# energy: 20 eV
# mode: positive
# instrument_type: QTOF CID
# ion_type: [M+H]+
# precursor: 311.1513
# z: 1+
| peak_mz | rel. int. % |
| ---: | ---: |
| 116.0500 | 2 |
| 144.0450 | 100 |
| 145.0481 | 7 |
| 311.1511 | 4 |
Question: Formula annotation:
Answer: C17H18N4O2
Question: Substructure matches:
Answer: amide, benzene ring, indole, piperidine
Question: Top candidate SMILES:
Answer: Cc1noc(C2CCN(C(=O)c3cccc4cc[nH]c34)CC2)n1
Question: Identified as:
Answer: 7-[4-(3-methyl-1,2,4-oxadiazol-5-yl)piperidine-1-carbonyl]-1H-indole
